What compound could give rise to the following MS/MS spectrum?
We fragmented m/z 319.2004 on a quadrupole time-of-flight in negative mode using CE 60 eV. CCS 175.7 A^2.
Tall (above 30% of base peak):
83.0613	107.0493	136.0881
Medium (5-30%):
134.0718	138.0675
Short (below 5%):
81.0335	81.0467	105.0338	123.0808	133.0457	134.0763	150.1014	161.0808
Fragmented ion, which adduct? [M-H]-. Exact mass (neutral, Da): 320.2073. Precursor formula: C14H23N8O-. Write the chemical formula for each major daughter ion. 138.0675 C6H8N3O-, 136.0881 C7H10N3-, 134.0718 C7H8N3-, 81.0467 C4H5N2-. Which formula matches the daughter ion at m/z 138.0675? C6H8N3O-. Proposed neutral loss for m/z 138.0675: C8H15N5. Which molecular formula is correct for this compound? C14H24N8O. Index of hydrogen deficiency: 7. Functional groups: tertiary amine, morpholine. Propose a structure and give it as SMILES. n1[nH]c(C2CN(Cc3nnnn3CCC)CCO2)nc1CCC.
